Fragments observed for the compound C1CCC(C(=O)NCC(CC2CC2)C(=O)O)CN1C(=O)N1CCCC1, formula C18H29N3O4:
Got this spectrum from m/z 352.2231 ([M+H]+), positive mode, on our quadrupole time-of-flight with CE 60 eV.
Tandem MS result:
moz = np.array([77.0391, 79.0548, 80.0493, 81.0702, 82.0656, 84.0812, 94.0655, 98.0607, 109.0655, 110.0606, 112.0763, 128.0717, 137.0715, 139.0878, 155.0821, 193.1716])
height = np.array([7, 36, 5, 52, 8, 100, 19, 92, 12, 10, 27, 25, 9, 12, 5, 9])
Ion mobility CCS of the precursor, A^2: 188.6
